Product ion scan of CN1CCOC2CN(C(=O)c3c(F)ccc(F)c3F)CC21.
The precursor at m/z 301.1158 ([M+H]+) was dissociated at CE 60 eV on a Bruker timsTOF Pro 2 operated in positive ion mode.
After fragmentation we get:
159.0068/100; 131.0109/79; 81.0137/17; 145.0260/3
